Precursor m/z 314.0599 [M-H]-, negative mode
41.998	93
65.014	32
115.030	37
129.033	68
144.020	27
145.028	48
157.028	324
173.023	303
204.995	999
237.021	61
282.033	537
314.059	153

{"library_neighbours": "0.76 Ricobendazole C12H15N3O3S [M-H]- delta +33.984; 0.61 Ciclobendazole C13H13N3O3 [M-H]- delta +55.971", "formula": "C15H13N3O3S", "smiles": "COC(=O)Nc1nc2ccc([S+]([O-])c3ccccc3)cc2[nH]1", "instrument": "Orbitrap ID-X, MSn scans merged into one pseudo-MS2", "collision_energy": "stepped or merged NCE 20/30/40/60"}
